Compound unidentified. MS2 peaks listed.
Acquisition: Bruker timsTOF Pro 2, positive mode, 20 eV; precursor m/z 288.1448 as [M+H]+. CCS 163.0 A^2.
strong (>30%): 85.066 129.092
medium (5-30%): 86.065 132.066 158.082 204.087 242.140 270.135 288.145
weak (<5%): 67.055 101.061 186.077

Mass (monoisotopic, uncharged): 287.1369
Parent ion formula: C13H22NO6+
Base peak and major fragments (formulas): 132.066 C5H10NO3+, 129.092 C7H13O2+, 85.066 C5H9O+
Calculated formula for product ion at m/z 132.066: C5H10NO3+
Going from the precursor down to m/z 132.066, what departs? C8H12O3
Composition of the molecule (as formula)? C13H21NO6
Rings/DBs: 4
Substructures: carboxylic acid; amide; morpholine
Which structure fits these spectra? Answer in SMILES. CC(OCC1CCCO1)C(=O)N1CCOCC1C(=O)O
